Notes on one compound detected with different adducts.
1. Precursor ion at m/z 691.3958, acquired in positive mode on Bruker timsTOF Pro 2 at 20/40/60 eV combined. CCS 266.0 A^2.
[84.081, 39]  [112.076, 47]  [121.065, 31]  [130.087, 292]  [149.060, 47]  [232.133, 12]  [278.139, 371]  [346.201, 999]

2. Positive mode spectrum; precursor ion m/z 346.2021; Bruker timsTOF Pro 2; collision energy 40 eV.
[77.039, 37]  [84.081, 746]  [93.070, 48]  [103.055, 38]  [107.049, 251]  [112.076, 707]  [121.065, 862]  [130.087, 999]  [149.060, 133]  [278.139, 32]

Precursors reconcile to 345.1943 from 691.3958 as [2M+H]+, 345.1948 from 346.2021 as [M+H]+.
Which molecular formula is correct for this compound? C20H27NO4. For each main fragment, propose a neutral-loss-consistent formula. from the [M+H]+ precursor, 130.087 C6H12NO2+, 121.065 C8H9O+, 112.076 C6H10NO+, 107.049 C7H7O+, 84.081 C5H10N+. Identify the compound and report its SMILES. C1CN(C(=O)CCc2cccc(OC3CCCC3)c2)CC1(C)C(=O)O.
